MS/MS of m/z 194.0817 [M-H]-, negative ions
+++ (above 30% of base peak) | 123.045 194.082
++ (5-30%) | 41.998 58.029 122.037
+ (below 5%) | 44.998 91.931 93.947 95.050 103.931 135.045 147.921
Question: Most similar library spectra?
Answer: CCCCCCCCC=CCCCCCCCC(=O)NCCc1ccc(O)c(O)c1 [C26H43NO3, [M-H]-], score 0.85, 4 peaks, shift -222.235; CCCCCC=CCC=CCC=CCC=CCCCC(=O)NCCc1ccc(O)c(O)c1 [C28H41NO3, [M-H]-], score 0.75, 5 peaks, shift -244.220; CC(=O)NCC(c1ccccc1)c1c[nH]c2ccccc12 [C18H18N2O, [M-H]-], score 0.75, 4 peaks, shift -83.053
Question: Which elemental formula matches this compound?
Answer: C10H13NO3
Question: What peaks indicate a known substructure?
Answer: 41.998 = cyanate
Question: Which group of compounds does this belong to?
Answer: Benzenoids > Phenols > Benzenediols
Question: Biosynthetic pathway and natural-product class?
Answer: Alkaloids; Tyrosine alkaloids
Question: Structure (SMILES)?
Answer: CC(=O)NCCc1ccc(O)c(O)c1
Question: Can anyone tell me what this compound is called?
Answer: N-Acetyldopamine
Question: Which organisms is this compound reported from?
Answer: Apis mellifera
Question: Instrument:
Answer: Orbitrap ID-X
Question: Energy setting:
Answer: merged NCE 20/30/60
